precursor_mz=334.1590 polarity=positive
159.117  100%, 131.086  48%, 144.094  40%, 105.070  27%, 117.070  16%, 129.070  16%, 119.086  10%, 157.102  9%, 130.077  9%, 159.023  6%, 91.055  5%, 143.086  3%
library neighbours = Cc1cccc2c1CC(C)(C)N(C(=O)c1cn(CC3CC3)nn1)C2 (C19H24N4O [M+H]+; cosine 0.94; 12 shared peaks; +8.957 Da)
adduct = [M+H]+
neutral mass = 333.1511
formula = C17H23N3O2S
fragments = 159.117 C12H15+, 157.102 C12H13+, 144.094 C11H12+, 131.086 C10H11+, 129.070 C10H9+, 119.086 C9H11+, 117.070 C9H9+, 105.070 C8H9+
smiles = c1cc(C)c2c(c1)CN(S(=O)(=O)c1cn(C)c(C)n1)C(C)(C)C2
name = 2-[(1,2-dimethyl-1H-imidazol-4-yl)sulfonyl]-3,3,5-trimethyl-1,2,3,4-tetrahydroisoquinoline
instrument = Bruker timsTOF Pro 2
collision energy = 40 eV
ccs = 173.5
